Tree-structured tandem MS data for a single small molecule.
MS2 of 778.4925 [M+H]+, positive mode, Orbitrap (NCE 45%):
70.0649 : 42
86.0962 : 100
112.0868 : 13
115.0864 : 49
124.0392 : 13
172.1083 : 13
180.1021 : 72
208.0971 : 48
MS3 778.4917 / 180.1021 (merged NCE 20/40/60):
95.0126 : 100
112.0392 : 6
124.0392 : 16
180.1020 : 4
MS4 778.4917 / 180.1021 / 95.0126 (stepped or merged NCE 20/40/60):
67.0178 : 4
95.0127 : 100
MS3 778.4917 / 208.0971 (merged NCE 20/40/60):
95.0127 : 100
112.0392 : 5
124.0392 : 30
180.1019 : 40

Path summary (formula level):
C36H64N11O8+, minus C26H50N10O6 gives C10H14NO2+, minus C5H11N gives C5H3O2+
C36H64N11O8+, minus C25H50N10O5 gives C11H14NO3+
FORMULA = C36H63N11O8
NAME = 2-furoyl-LIGRLO-amide
SMILES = CCC(C)C(NC(=O)C(CC(C)C)NC(=O)c1ccco1)C(=O)NCC(=O)NC(CCCN=C(N)N)C(=O)NC(CC(C)C)C(=O)NC(CCCN)C(N)=O
